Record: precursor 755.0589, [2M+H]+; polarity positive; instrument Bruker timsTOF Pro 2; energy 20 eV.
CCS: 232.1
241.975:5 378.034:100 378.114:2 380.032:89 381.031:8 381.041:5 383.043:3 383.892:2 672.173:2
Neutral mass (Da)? 377.0263. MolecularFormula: C17H16BrNO4. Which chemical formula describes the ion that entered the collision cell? C34H33Br2N2O8+. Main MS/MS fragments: 378.034 C17H17BrNO4+. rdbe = 10. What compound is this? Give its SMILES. O1CCOc2cccc(C3CCCN3C(=O)c3occc3Br)c21.
